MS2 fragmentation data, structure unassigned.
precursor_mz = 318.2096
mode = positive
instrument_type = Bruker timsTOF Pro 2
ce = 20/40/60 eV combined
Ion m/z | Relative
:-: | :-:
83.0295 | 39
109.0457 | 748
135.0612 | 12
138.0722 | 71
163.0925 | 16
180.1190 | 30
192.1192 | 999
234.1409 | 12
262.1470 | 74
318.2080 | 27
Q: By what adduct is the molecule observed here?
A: [M+H]+
Q: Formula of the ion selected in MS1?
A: C17H25FN5+
Q: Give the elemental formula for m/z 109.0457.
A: C7H6F+
Q: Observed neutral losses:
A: C4H8 (butene) to 262.1470
Q: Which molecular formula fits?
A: C17H24FN5
Q: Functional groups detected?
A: tertiary amine, benzene ring, aryl fluoride
Q: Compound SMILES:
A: CC(C)(C)n1nnnc1CN(Cc1cccc(F)c1)C1CCC1
Q: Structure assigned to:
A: N-[(1-tert-butyl-1H-1,2,3,4-tetrazol-5-yl)methyl]-N-[(3-fluorophenyl)methyl]cyclobutanamine
